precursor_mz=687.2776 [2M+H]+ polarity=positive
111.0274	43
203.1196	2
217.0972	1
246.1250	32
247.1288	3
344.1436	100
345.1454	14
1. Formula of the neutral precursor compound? C18H21N3O2S
2. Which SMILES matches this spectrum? Cc1csc(CNC(=O)N2CC3CC(C2)c2cccc(=O)n2C3)c1
3. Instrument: Bruker timsTOF Pro 2
4. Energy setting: 40 eV
5. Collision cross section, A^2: 245.8
